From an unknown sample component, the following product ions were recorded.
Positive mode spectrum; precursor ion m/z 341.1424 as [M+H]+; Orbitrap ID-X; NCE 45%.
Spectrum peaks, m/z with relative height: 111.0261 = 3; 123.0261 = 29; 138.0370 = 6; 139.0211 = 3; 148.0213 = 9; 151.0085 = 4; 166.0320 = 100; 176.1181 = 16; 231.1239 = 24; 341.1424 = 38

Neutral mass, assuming [M+H]+: 341.1424 - 1.0073 = 340.1351 Da.
We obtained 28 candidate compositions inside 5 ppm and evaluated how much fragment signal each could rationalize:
C10H16N10O4 -1.4 ppm, 65%
C18H20N4OS -1.9 ppm, 100%
C10H22ClFN8S -2.8 ppm, 87%
Going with C18H20N4OS here - most fragments fit it, -1.9 ppm off, RDBE 11.
Reading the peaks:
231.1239 C12H15N4O+, loss of C6H6S
176.1181 C10H14N3+, loss of C8H7NOS
166.0320 C8H8NOS+, loss of C10H13N3
148.0213 C8H6NS+, loss of C10H15N3O
123.0261 C7H7S+, loss of C11H14N4O
Which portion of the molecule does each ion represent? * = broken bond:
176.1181 *c1ccc2nc(C(C)(C)C)cn2n1
166.0320 *C(=O)N1CCc2sccc2C1
123.0261 *CCc1sccc1C*
Final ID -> CC(C)(C)c1cn2nc(C(=O)N3CCc4sccc4C3)ccc2n1 | C18H20N4OS
